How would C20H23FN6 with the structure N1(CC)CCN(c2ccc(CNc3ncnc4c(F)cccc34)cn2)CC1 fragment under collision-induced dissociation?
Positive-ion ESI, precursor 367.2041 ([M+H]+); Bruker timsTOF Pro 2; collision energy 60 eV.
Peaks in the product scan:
1) 97.077/40
2) 105.058/23
3) 106.066/100
4) 112.100/38
5) 132.069/36
6) 133.076/85
7) 146.084/43
8) 147.092/42
9) 148.100/26
10) 160.101/23
11) 161.108/25
